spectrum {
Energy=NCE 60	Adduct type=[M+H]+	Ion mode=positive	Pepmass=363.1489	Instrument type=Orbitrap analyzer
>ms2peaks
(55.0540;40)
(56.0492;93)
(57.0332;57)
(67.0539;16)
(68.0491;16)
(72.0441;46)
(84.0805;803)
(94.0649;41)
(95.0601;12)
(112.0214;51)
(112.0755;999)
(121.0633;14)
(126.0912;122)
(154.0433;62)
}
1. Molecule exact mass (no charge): 362.1413
2. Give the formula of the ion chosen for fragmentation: C17H23N4O3S+
3. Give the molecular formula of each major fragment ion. 126.0912 C7H12NO+; 112.0755 C6H10NO+; 84.0805 C5H10N+
4. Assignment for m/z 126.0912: C7H12NO+
5. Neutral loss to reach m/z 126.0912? C10H11N3O2S
6. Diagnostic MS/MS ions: 84.0805 = tetrahydropyridinium (piperidine type)
7. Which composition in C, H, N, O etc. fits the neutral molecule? C17H22N4O3S
8. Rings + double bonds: 9
9. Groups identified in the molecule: amide, piperidine, thiophene
10. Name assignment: 1-ACETYL-N-[5-(5-ETHYL-1,3,4-OXADIAZOL-2-YL)-2-METHYLTHIOPHEN-3-YL]PIPERIDINE-4-CARBOXAMIDE
11. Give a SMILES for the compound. CCc1nnc(-c2cc(NC(=O)C3CCN(C(C)=O)CC3)c(C)s2)o1
